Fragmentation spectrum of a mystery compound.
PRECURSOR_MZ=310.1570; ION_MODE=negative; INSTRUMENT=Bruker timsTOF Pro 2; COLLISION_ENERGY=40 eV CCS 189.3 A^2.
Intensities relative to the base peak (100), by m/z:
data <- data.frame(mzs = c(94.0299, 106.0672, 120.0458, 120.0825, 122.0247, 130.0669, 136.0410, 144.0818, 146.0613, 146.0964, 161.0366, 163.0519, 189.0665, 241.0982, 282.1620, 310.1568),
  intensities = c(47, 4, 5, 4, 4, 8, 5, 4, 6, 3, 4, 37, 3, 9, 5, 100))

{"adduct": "[M-H]-", "formula": "C18H21N3O2", "rdbe": "10", "smiles": "c1cc(C(=O)N2CCN(c3cccc(C)c3C)CC2)cc(=O)[nH]1"}
